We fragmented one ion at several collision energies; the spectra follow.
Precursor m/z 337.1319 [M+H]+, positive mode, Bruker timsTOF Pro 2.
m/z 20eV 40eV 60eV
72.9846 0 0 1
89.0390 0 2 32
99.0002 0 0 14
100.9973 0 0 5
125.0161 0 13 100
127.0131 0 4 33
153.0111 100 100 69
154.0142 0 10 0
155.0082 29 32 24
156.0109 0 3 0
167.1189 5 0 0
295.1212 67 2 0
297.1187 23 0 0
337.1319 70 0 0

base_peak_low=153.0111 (C8H6ClO+); base_peak_high=125.0161 (C7H6Cl+)
1. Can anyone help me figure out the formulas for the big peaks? 295.1212 C15H20ClN2O2+, 153.0111 C8H6ClO+, 125.0161 C7H6Cl+, 89.0390 C7H5+
2. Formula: C17H21ClN2O3
3. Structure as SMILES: CC(=O)N1CCOC2CCN(C(=O)c3ccc(C)cc3Cl)CC21
